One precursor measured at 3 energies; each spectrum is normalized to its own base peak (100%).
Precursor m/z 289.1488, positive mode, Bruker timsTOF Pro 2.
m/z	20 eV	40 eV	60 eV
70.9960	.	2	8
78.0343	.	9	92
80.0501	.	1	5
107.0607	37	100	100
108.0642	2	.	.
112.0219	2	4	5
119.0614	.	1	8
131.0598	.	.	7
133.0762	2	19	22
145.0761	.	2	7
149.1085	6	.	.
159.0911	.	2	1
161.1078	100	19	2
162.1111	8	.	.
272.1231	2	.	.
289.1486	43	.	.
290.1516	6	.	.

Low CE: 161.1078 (C10H13N2+) most intense. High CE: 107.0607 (C6H7N2+) most intense.
The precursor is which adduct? [M+H]+
Major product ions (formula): 161.1078 C10H13N2+, 133.0762 C8H9N2+, 107.0607 C6H7N2+, 78.0343 C5H4N+
Provide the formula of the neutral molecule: C15H20N4S
Resolved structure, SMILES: c1cccnc1N1CCC(NCc2csc(C)n2)CC1
What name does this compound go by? N-[(2-methyl-1,3-thiazol-4-yl)methyl]-1-(pyridin-2-yl)piperidin-4-amine
